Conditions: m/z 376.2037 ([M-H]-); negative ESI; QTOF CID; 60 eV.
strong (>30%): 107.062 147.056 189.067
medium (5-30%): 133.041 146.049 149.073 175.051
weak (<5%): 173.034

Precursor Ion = C23H26N3O2-
Formula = C23H27N3O2
Groups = amide, tertiary amine, benzene ring
Smiles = CC(=O)Nc1cccc(NC(=O)CN(C2CC2)C2CCCc3ccccc32)c1
